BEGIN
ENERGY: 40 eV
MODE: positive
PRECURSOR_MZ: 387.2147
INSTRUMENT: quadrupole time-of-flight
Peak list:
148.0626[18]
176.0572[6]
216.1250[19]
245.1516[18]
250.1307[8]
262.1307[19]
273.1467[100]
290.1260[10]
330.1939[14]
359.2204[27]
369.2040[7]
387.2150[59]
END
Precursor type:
[M+H]+
Theoretical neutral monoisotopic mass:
386.2066
What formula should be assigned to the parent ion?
C19H27N6O3+
Which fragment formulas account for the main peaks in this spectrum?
359.2204 C18H27N6O2+; 273.1467 C13H17N6O+; 262.1307 C12H16N5O2+
Looking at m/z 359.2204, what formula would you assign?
C18H27N6O2+
Can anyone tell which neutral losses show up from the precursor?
CO (carbon monoxide) to 359.2204
Based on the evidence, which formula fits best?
C19H26N6O3
Sum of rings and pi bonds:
10
Predicted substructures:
lactam, alcohol, aniline nitrogen, piperazine, imidazole, pyrimidine
Give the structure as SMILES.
O=C1CN(c2ncnc3c2ncn3C2CC(CO)(CO)C2)C2CCCCC2N1
